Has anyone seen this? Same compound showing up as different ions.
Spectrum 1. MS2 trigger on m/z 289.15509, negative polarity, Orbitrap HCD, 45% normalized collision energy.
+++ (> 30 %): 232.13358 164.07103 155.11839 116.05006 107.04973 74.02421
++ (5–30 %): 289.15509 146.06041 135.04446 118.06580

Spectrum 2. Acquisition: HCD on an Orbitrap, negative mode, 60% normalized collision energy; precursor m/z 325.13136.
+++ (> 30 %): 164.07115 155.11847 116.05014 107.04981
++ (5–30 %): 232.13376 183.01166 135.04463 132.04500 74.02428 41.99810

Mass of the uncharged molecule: 290.1624 from 289.15509 as [M-H]-; 290.1620 from 325.13136 as [M+Cl]-.
Q: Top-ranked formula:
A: C16H22N2O3
Q: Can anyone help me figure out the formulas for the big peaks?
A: from the [M+Cl]- precursor, 164.07115 C9H10NO2-, 155.11847 C8H15N2O-, 135.04463 C8H7O2-, 116.05014 C8H6N-, 107.04981 C7H7O-
Q: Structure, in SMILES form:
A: Cc1ccc(O)c(C(=O)NCC(=O)NC2CCCCC2)c1
Q: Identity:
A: N-cyclohexyl-2-[(2-hydroxy-5-methylphenyl)formamido]acetamide
